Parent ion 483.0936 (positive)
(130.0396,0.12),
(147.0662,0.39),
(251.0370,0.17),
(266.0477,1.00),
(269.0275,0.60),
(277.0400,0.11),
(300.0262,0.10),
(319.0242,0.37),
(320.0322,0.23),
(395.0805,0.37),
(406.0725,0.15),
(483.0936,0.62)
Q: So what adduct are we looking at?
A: [M+H]+
Q: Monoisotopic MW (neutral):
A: 482.0870
Q: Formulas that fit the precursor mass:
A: C22H14F3N6O2P (-1.0 ppm), C23H14ClF3N6O (-1.3 ppm), C19H19ClN4O9 (+4.7 ppm); 247 CHNOPSFCl formulas within 5 ppm
Q: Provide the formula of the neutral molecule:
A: C23H14ClF3N6O
Q: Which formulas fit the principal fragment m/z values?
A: 395.0805 C22H12ClN6+; 319.0242 C16H7ClF3N2+; 266.0477 C15H9ClN3+; 251.0370 C15H8ClN2+; 147.0662 C7H7N4+; 130.0396 C7H4N3+
Q: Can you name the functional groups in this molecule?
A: benzene ring, pyridine, pyrimidine, trifluoromethyl, aryl chloride
Q: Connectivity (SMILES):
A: [O-][n+]1cccc(-c2nc3c(Cl)cccc3cc2C(Nc2ncnc3cccnc23)C(F)(F)F)c1
Q: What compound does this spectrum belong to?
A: Seletalisib
Q: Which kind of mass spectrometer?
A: Orbitrap ID-X
Q: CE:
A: NCE 20/45/60 merged
